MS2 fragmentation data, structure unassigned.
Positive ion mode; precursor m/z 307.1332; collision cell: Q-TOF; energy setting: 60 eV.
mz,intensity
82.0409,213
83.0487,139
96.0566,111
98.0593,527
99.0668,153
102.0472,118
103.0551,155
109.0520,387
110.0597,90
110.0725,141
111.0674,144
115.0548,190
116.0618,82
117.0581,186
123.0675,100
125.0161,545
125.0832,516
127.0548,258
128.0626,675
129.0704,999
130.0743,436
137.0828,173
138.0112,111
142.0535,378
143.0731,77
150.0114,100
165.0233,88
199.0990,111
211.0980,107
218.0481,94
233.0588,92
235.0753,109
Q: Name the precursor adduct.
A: [M+H]+
Q: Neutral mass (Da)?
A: 306.1247
Q: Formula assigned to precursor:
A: C15H20ClN4O+
Q: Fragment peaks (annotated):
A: 129.0704 C10H9+, 128.0626 C10H8+, 125.0161 C7H6Cl+
Q: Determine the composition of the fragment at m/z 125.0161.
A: C7H6Cl+
Q: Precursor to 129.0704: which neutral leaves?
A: C5H11ClN4O
Q: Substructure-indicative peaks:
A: 125.0161 = chlorobenzyl
Q: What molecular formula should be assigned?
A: C15H19ClN4O
Q: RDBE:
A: 8
Q: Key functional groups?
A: aniline nitrogen, benzene ring, morpholine, aryl chloride
Q: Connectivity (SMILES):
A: CCn1c(C)nnc1N1CCOC(c2cccc(Cl)c2)C1
